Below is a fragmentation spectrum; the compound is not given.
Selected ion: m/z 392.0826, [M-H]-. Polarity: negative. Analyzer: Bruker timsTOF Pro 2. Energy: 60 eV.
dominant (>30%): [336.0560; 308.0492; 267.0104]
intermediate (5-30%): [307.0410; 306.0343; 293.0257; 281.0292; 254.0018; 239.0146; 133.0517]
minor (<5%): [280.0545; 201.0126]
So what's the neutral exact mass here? 393.0896
Determine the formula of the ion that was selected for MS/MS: C19H14N5O3S-
Note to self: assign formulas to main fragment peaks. 336.0560 C16H10N5O2S-
Note: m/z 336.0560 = C16H10N5O2S-
What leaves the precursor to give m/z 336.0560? C3H4O
What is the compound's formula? C19H15N5O3S
DBE: 15
Moieties: benzene ring, thiophene, pyrimidine
Enter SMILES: O=c1[nH]c(-c2nnc(C3CC3)[nH]2)nc2cc(-c3ccc4c(c3)OCCO4)sc12
